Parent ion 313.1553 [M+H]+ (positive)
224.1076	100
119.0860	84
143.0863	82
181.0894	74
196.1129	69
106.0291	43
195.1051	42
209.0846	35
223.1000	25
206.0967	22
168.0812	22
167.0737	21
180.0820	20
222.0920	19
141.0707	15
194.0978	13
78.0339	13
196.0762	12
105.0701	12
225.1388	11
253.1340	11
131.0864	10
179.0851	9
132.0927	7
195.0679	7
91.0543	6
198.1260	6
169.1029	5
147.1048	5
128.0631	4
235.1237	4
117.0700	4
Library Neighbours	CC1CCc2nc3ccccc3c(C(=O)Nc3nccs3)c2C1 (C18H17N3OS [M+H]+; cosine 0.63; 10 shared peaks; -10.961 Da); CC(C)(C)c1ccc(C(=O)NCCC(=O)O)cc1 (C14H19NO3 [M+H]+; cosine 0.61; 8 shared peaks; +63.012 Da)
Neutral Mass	312.1474
Formula	C18H20N2O3
Smiles	COC(=O)c1cc(C(=O)NCC(C)c2cccc(C)c2)ccn1
Instrument	Bruker timsTOF Pro 2
Collision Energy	40 eV
Ccs	178.0
